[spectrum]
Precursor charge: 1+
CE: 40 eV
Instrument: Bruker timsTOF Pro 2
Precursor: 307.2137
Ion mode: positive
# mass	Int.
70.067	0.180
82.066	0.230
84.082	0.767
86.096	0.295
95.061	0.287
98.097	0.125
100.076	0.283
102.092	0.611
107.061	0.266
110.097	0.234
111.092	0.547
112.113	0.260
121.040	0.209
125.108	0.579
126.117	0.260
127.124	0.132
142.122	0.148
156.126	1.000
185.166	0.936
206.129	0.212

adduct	[M+H]+
formula	C16H26N4O2
smiles	CCC1CN(CC(=O)Nc2cccnc2)CCN1CC(C)O
